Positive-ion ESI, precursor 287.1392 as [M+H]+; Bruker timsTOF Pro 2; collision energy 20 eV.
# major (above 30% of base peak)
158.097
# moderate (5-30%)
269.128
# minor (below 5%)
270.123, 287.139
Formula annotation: C16H18N2O3. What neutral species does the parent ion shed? H2O (water) to 269.128. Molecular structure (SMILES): C1C(C(=O)O)C1C(=O)NCCc1c[nH]c2cc(C)ccc12. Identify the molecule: 2-{[2-(6-methyl-1H-indol-3-yl)ethyl]carbamoyl}cyclopropane-1-carboxylic acid.
